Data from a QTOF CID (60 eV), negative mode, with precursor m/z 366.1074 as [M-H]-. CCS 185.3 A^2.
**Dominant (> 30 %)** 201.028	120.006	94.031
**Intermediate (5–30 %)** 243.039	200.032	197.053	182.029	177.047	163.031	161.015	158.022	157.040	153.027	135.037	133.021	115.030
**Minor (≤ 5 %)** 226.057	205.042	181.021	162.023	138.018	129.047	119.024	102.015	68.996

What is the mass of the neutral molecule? 367.1144
Formula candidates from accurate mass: C17H16F3N3O3 (+0.8 ppm), C12H25ClF2NO5P (+5.4 ppm), C15H13F4N7 (-5.9 ppm), C12H23ClN5O4P (-8.0 ppm), C13H23Cl2N5O3 (-8.5 ppm); 105 CHNOPSFCl formulas within 10 ppm
MolecularFormula: C17H16F3N3O3
Structural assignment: CCOc1ncccc1C(=O)Nc1ccc(NC(C)=O)cc1C(F)(F)F
